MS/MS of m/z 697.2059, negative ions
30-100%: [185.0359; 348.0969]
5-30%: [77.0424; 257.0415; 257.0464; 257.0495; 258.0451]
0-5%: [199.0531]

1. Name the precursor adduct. [2M-H]-
2. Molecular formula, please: C19H15N3O4
3. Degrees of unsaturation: 14
4. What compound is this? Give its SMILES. c1ccc(CONC(=O)Cn2cnc3c(oc4ccccc43)c2=O)cc1
5. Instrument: Bruker timsTOF Pro 2
6. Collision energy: 40 eV
7. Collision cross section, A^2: 257.2
